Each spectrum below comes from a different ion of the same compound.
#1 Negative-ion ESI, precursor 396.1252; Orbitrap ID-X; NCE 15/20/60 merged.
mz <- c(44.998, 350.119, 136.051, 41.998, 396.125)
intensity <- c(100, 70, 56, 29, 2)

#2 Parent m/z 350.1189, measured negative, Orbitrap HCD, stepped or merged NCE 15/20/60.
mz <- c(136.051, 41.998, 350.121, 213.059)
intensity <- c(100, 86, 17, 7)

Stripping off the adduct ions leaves 351.1270 from 396.1252 as [M+HCOO]-; 351.1262 from 350.1189 as [M-H]-.
FORMULA	C16H19ClFN5O
FRAGMENTS	from the [M+HCOO]- precursor, 350.119 C16H18ClFN5O-, 136.051 C6H6N3O-, 41.998 CNO-
SMILES	C1CN(C(=O)NCc2cc(C)[nH]n2)CCN1c1ccc(F)cc1Cl
